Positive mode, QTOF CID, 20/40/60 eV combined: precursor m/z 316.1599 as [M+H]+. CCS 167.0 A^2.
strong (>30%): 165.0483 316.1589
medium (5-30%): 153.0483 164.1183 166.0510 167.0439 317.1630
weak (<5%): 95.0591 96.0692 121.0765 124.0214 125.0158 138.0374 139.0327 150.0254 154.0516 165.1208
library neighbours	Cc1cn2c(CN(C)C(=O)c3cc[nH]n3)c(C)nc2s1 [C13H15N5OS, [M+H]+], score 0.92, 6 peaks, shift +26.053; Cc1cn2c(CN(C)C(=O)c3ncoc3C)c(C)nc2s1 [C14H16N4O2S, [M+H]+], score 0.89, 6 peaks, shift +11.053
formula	C16H21N5S
fragments	165.0483 C8H9N2S+; 164.1183 C9H14N3+; 153.0483 C7H9N2S+
smiles	c1c(C)sc2nc(C)c(CNCC3CCc4nccn4C3)n12
name	({2,6-dimethylimidazo[2,1-b][1,3]thiazol-5-yl}methyl)({5H,6H,7H,8H-imidazo[1,2-a]pyridin-6-yl}methyl)amine
